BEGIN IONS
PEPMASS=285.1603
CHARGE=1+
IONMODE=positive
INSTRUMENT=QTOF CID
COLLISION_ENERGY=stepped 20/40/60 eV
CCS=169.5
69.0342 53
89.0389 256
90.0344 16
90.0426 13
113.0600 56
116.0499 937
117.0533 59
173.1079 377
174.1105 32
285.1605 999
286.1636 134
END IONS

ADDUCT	[M+H-2H2O]+
FORMULA	C17H24N2O4
SMILES	C1(COCC(=O)NC2CCCOC2c2ccncc2)CCCO1
